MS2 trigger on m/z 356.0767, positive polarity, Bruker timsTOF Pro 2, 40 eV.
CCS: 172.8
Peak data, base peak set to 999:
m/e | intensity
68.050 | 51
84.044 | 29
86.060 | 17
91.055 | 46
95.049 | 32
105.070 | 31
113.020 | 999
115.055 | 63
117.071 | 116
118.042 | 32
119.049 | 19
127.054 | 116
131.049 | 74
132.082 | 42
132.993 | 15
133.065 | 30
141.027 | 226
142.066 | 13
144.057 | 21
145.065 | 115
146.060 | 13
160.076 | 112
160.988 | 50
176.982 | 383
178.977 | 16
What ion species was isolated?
[M+H]+
Formula:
C16H15F2NO4S
Deduced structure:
Fc1cc(S(=O)(=O)N2CC(O)C(Oc3ccccc3)C2)ccc1F
Compound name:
rac-(3R,4R)-1-(3,4-difluorobenzenesulfonyl)-4-phenoxypyrrolidin-3-ol
